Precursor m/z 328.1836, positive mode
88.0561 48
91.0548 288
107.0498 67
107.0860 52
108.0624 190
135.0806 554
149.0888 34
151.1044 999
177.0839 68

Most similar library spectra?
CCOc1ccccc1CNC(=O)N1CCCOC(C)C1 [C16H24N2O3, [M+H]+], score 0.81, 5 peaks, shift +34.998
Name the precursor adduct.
[M+H]+
What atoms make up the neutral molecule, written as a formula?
C16H23F2N3O2
Exercise: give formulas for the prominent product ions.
177.0839 C7H11F2N2O+; 151.1044 C6H13F2N2+; 149.0888 C6H11F2N2+; 135.0806 C9H11O+; 108.0624 C4H8F2N+; 107.0860 C8H11+; 91.0548 C7H7+; 88.0561 C4H7FN+
Neutral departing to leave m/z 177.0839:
C9H13NO
Annotated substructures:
tertiary amine; urea; benzene ring; piperazine
Structure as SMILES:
CCOc1ccccc1CNC(=O)N1CCN(CC(F)F)CC1
Which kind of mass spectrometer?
Bruker timsTOF Pro 2
Collision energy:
stepped 20/40/60 eV
Collision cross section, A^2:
177.0
